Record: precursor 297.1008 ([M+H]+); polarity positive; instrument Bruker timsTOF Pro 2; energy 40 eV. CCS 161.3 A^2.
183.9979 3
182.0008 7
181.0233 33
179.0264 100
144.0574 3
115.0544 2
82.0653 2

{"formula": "C14H17ClN2O3", "groups": "methoxy, urea, benzene ring, aryl chloride", "smiles": "C12(C)CC(NC(=O)N1CCOC)c1cccc(Cl)c1O2"}
